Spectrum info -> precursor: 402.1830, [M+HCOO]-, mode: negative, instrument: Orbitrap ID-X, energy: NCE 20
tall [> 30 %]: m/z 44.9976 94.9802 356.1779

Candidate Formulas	C15H25ClFN7 (+1.1 ppm), C20H24FN3O2 (-1.3 ppm), C11H26F2N7O2P (-1.6 ppm), C13H21F2N9O (+3.0 ppm), C13H29F2N5S2 (+4.3 ppm); 24 CHNOPSFCl formulas within 5 ppm
Formula	C20H24FN3O2
Smiles	CC1(N)CCCCC1C(=O)NCc1ccc(Oc2cccnc2)c(F)c1
